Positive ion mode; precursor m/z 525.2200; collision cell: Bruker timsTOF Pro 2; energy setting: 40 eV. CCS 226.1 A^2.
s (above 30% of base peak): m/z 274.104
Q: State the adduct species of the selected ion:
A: [2M+Na]+
Q: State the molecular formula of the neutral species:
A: C13H17NO4
Q: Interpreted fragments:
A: 274.104 C13H17NNaO4+
